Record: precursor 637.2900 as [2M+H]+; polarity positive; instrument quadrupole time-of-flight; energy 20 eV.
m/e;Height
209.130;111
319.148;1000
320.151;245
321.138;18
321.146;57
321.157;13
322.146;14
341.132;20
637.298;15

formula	C17H22N2O2S
precursor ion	C34H45N4O4S2+
smiles	O=C1CCC(C(=O)N2CCCCCC2C=Cc2cccs2)N1
